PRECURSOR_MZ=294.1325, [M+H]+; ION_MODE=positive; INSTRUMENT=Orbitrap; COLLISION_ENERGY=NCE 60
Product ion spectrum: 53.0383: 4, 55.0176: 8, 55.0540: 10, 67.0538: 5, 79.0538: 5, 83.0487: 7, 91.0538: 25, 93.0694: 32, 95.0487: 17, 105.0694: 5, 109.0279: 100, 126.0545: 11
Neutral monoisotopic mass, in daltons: 293.1263. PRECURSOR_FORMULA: C15H20NO5+. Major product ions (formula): 109.0279 C6H5O2+, 93.0694 C7H9+, 91.0538 C7H7+. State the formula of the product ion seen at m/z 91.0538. C7H7+. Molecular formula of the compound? C15H19NO5. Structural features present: carboxylic acid; amide; furan. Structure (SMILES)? Cc1coc(C(=O)NC2CCOC3(C2)CC(C(=O)O)C3)c1.
